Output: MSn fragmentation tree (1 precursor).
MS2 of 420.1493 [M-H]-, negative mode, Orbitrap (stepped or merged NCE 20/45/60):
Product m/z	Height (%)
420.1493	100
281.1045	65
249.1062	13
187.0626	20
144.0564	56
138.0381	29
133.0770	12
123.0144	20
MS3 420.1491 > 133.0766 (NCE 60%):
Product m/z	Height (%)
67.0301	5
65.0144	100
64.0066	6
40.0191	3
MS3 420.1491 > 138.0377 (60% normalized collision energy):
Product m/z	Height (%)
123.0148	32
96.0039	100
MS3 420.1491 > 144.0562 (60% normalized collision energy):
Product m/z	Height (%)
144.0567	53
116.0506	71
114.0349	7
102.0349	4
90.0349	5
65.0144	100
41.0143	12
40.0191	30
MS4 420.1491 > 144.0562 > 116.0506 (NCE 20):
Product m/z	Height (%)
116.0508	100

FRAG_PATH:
C22H22N5O2S- -(C15H14N4O2)-> C7H8NS-
1. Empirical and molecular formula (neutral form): C22H23N5O2S
2. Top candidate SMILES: C1CN(C(=O)c2cc(-c3ccncc3)n[nH]2)CCC1C(=O)Nc1cccc(SC)c1
3. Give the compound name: N-[3-(METHYLSULFANYL)PHENYL]-1-[5-(PYRIDIN-4-YL)-1H-PYRAZOLE-3-CARBONYL]PIPERIDINE-4-CARBOXAMIDE
